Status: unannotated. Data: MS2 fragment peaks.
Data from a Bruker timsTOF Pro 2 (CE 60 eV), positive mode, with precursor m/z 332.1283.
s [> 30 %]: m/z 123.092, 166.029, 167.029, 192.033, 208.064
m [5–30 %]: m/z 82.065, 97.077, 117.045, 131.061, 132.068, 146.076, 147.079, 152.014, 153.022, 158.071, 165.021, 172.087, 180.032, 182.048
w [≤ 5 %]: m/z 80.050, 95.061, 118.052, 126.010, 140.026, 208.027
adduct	[M+H]+
formula	C16H18ClN5O
smiles	Cc1cc(C)n(C(C)C(=O)Nc2nc3cccc(Cl)c3n2C)n1
